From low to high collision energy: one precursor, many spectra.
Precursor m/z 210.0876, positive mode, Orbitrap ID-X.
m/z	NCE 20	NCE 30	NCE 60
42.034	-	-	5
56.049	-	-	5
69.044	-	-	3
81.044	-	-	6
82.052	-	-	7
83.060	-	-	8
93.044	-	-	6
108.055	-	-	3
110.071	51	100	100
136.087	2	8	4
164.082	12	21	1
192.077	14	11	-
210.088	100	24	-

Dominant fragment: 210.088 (C9H12N3O3+) at low energy, 110.071 (C5H8N3+) at high energy.
Q: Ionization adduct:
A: [M+H]+
Q: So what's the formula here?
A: C9H11N3O3
Q: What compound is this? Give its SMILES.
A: c1(N2CC(C(=O)O)CC2=O)ccn(C)n1
